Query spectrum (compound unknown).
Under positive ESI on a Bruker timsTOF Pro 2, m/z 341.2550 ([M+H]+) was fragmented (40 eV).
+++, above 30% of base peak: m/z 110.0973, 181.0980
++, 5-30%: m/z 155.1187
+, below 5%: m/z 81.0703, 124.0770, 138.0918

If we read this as [M+H]+, the neutral should be 341.2550 - 1.0073 = 340.2477 Da.
Formula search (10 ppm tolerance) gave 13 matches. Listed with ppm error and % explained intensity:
C17H32N4O3 +0.8 ppm, 100%
C10H32N10OS -1.2 ppm, 55%
C14H33FN4O4 -2.5 ppm, 56%
C12H33ClN8O +3.3 ppm, 55%
C13H28N10O +8.7 ppm, 100%
Explained-intensity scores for C17H32N4O3 and C13H28N10O are indistinguishable; the molecular formula is C17H32N4O3 (+0.8 ppm, RDBE 4).
Assigned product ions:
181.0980 C9H13N2O2+, loss of C8H20N2O
155.1187 C8H15N2O+, loss of C9H18N2O2
124.0770 C7H10NO+, loss of C10H23N3O2
110.0973 C7H12N+, loss of C10H21N3O3
81.0703 C6H9+, loss of C11H24N4O3
Substructures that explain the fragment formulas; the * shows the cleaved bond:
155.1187 *NC(=O)CNC1(*)CCCCC1
124.0770 *NC1(C(*)=O)CCCCC1
110.0973 *CNC1(*)CCCCC1
81.0703 *C1(*)CCCCC1
Record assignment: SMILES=CCCNC(=O)NC(=O)CNC1(C(=O)N(CC)CC)CCCCC1; formula=C17H32N4O3
